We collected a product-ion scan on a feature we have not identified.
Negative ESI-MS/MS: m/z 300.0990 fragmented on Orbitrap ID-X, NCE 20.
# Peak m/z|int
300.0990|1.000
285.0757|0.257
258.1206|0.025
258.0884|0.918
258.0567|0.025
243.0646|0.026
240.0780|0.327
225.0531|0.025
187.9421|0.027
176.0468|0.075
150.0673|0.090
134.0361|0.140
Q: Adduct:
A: [M-H]-
Q: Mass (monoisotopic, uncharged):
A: 301.1063
Q: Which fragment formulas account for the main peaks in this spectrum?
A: 285.0757 C14H11N3O4-; 258.0884 C13H12N3O3-; 240.0780 C13H10N3O2-
Q: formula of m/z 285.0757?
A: C14H11N3O4-
Q: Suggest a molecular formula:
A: C15H15N3O4
Q: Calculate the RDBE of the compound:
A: 10
Q: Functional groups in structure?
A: amide, methoxy, benzene ring, pyridine
Q: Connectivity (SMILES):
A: COc1ccc(Oc2ncccc2NC(C)=O)c(C(N)=O)c1
